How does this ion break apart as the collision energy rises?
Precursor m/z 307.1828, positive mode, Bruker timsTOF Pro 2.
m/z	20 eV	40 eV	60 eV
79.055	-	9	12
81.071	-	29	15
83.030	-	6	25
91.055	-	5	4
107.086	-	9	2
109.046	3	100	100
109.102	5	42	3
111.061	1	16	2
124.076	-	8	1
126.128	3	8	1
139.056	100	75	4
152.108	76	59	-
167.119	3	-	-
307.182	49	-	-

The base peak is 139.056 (C8H8FO+) when the collision energy is low and 109.046 (C7H6F+) when it is high.
Which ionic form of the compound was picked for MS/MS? [M+H]+. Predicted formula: C17H23FN2O2. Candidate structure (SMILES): COc1ccc(F)cc1CNC(=O)N1CCC2(CCC2)CC1.
